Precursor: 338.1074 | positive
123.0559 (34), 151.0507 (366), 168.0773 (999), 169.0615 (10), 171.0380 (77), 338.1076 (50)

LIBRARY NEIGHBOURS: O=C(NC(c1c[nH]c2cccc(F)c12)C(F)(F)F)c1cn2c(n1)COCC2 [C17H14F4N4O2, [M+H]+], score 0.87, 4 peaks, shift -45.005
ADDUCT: [M+H]+
CANDIDATE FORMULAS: C16H17ClFN3O2 (+2.3 ppm), C16H20ClN3OS (-4.3 ppm), C13H21ClFN3O2S (-7.7 ppm); 74 CHNOPSFCl formulas within 10 ppm
FORMULA: C16H17ClFN3O2
FRAGMENTS: 171.0380 C9H9ClF+, 168.0773 C7H10N3O2+, 151.0507 C7H7N2O2+
SMILES: c1(Cl)cccc(C(C)(C)NC(=O)c2nc(C)c(C)[nH]c2=O)c1F
INSTRUMENT: Bruker timsTOF Pro 2
COLLISION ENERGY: 20 eV
CCS: 178.2
